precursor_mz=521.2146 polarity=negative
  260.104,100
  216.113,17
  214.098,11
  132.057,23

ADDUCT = [2M-H]-
FORMULA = C13H15N3O3
GROUPS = carboxylic acid, alcohol, nitrile, pyridine, piperidine
SMILES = N1(c2ccc(C#N)c(C)n2)CCCC(O)(C(=O)O)C1
NAME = 1-(5-cyano-6-methylpyridin-2-yl)-3-hydroxypiperidine-3-carboxylic acid
INSTRUMENT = Bruker timsTOF Pro 2
COLLISION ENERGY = 20/40/60 eV combined
CCS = 227.4
